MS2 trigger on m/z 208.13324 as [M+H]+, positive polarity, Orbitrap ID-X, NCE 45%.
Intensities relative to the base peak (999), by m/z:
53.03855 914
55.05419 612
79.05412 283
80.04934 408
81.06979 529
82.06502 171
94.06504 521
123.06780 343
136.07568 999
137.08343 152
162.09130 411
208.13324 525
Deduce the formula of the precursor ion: C12H18NO2+. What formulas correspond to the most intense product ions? 136.07568 C8H10NO+; 55.05419 C4H7+; 53.03855 C4H5+. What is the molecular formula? C12H17NO2. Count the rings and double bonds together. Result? 5. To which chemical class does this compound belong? Hydropyridines. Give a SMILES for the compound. Cc1cc(C2CCCCC2)n(O)c(=O)c1. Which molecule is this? Ciclopirox.
